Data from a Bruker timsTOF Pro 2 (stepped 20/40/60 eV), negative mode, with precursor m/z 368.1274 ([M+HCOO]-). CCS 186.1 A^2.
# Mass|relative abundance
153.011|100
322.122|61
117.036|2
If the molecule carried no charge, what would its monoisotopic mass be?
323.1288
Formulas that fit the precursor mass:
C17H22ClNO3 (+1.2 ppm), C11H17N9OS (+4.7 ppm), C10H19ClFN7O2 (+5.9 ppm); 42 CHNOPSFCl formulas within 10 ppm
What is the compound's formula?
C17H22ClNO3
Elemental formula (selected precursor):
C18H23ClNO5-
Assign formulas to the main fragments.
322.122 C17H21ClNO3-, 153.011 C8H6ClO-
Which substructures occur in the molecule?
amide, benzene ring, aryl chloride
Structure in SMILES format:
CC1CC(CCNC(=O)C2COc3ccc(Cl)cc32)CCO1
